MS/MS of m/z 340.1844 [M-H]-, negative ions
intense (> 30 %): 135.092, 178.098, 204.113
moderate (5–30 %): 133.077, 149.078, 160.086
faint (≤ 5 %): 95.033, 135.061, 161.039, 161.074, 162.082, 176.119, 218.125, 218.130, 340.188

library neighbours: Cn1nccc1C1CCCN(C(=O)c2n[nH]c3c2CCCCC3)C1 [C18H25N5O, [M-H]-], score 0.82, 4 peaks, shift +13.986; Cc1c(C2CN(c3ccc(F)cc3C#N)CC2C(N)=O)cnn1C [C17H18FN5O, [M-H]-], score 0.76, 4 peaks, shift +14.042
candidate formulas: C12H31N5O2S2 (-0.7 ppm), C20H24FN3O (+3.9 ppm), C23H23N3 (+7.3 ppm); 30 CHNOPSFCl formulas within 10 ppm
formula: C20H24FN3O
fragments: 178.098 C9H12N3O-; 149.078 C10H10F-; 135.092 C8H11N2-
groups: amide; benzene ring; pyrrolidine; pyrazole; aryl fluoride
smiles: CC1CCc2n[nH]c(C(=O)N3CC(c4ccc(F)cc4)CC3C)c2C1
instrument: Bruker timsTOF Pro 2
collision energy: 40 eV
ccs: 192.2
